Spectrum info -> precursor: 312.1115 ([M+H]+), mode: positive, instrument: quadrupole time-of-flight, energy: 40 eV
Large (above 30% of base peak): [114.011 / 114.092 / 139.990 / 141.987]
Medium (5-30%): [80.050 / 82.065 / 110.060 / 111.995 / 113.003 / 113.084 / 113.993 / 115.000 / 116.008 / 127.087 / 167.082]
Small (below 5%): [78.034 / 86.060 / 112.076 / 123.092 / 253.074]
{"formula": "C14H18ClN3O3", "smiles": "CNC(=O)C1(COC)CCCN1C(=O)c1ccncc1Cl"}
